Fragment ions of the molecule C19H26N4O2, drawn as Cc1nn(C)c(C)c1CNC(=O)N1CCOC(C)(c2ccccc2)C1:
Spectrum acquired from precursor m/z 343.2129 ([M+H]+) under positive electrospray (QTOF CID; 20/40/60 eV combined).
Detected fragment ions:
109.077/6; 111.092/57; 123.092/100;
135.081/3; 166.098/65; 178.123/2;
204.103/4; 343.214/94
